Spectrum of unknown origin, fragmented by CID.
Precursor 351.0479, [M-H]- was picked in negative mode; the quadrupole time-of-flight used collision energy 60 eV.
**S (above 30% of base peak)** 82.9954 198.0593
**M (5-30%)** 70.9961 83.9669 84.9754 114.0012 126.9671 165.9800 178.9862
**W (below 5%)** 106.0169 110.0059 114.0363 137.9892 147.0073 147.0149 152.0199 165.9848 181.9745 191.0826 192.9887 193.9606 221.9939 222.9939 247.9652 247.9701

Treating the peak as [M-H]- leaves a neutral of 351.0479 + 1.0073 = 352.0552 Da.
Filtering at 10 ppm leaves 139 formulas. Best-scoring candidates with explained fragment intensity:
C15H16N2O4S2 +0.1 ppm, 99%
C9H15F3N2O7S -0.1 ppm, 96%
C14H14FN4O2PS -2.1 ppm, 99%
C15H14ClFN4OS -2.6 ppm, 97%
Fragment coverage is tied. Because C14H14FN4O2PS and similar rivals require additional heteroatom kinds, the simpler C15H16N2O4S2 is chosen (+0.1 ppm; RDBE 9).
Can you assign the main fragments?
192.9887 C8H5N2S2-, loss of C7H10O4
165.9848 C6H2N2O2S-, loss of C9H13O2S
165.9800 C7H4NS2-, loss of C8H11NO4
114.0012 C4H4NOS-, loss of C11H11NO3S
82.9954 C4H3S-, loss of C11H12N2O4S
Which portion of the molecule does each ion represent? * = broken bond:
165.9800 *c1csc(-c2cccs2)n1
114.0012 *C(=O)c1csc(*)n1
82.9954 *c1cccs1
This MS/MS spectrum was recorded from O=C(O)CN(C(=O)c1csc(-c2cccs2)n1)C1CCOCC1, which has the formula C15H16N2O4S2.
